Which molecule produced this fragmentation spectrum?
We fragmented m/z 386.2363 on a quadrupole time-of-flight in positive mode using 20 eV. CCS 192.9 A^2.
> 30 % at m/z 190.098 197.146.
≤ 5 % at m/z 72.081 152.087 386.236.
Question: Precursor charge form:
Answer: [M+H]+
Question: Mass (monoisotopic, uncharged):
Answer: 385.2278
Question: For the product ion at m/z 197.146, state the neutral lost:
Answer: C10H11N3O
Question: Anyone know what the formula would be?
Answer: C21H28FN5O
Question: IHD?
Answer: 10
Question: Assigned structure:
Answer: CN(C)CCN(Cc1ccc(F)cc1)C(=O)Nc1cccnc1N1CCCC1
Question: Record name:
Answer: 3-[2-(dimethylamino)ethyl]-3-[(4-fluorophenyl)methyl]-1-[2-(pyrrolidin-1-yl)pyridin-3-yl]urea
